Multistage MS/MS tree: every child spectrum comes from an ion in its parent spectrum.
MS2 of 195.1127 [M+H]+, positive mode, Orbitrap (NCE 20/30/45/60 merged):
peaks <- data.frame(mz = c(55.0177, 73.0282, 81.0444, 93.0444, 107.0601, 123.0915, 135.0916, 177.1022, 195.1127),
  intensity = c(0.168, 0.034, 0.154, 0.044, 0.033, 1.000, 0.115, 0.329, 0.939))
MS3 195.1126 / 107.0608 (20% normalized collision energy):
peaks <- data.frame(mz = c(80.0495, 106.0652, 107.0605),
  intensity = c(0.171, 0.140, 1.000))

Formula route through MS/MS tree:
C10H15N2O2+, minus C4H8O2 gives C6H7N2+
formula	C10H14N2O2
smiles	O=C(O)CCn1ncc2c1CCCC2
